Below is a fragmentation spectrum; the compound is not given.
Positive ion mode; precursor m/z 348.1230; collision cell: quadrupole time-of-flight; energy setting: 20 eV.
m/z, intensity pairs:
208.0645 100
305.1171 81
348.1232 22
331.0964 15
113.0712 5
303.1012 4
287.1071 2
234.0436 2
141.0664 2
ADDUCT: [M+H]+
FORMULA: C16H18ClN5O2
SMILES: Cc1cc(NC(=O)C2CCCN2C(N)=O)nn1-c1ccccc1Cl
NAME: (2S)-N2-[1-(2-chlorophenyl)-5-methyl-1H-pyrazol-3-yl]pyrrolidine-1,2-dicarboxamide
